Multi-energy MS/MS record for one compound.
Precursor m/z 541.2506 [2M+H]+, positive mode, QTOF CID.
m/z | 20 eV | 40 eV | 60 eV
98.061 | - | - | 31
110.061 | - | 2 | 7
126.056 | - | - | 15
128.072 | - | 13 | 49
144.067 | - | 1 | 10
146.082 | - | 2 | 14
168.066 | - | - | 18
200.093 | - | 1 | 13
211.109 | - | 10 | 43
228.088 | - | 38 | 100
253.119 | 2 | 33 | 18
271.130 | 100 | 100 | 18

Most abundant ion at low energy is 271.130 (C12H19N2O5+); at high energy it is 228.088 (C10H14NO5+).
Q: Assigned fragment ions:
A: 271.130 C12H19N2O5+; 253.119 C12H17N2O4+; 228.088 C10H14NO5+; 211.109 C10H15N2O3+; 200.093 C9H14NO4+; 168.066 C8H10NO3+; 146.082 C6H12NO3+; 128.072 C6H10NO2+
Q: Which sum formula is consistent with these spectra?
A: C12H18N2O5
Q: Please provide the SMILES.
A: O1CCN(C(=O)C2CC(=O)N(C)C2)CC1CC(=O)O
